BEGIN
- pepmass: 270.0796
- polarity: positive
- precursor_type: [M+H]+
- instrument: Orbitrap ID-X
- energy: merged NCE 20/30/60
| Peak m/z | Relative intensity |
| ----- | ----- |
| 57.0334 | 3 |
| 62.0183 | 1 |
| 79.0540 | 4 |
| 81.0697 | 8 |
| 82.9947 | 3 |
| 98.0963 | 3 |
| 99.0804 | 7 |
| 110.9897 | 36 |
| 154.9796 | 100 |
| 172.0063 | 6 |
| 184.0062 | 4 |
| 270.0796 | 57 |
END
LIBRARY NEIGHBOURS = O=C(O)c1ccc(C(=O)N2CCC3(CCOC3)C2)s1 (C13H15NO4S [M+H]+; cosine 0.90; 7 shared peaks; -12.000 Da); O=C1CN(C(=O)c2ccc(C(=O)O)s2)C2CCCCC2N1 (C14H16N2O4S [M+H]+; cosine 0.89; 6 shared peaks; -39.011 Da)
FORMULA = C12H15NO4S
RDBE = 6
GROUPS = carboxylic acid, amide, thiophene
SMILES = O=C(O)c1ccc(C(=O)NCC2CCCOC2)s1
